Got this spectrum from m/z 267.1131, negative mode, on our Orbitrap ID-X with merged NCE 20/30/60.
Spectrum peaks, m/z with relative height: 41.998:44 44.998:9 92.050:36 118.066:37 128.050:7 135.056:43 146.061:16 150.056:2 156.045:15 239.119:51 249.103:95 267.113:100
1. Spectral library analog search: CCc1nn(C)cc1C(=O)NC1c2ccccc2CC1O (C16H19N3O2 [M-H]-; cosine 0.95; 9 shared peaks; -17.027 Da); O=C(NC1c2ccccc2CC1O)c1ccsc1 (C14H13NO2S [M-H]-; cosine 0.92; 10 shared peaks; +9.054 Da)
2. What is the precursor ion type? [M-H]-
3. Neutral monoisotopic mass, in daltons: 268.1212
4. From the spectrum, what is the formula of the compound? C16H16N2O2
5. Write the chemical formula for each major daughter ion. 249.103 C16H13N2O-, 239.119 C15H15N2O-, 156.045 C10H6NO-, 146.061 C9H8NO-, 135.056 C7H7N2O-, 118.066 C8H8N-, 92.050 C6H6N-, 41.998 CNO-
6. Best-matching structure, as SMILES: Cc1ccc(C(=O)NC2c3ccccc3CC2O)cn1
